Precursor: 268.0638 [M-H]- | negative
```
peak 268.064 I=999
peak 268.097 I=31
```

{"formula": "C15H12ClN3", "instrument": "Orbitrap ID-X", "collision_energy": "NCE 20%"}
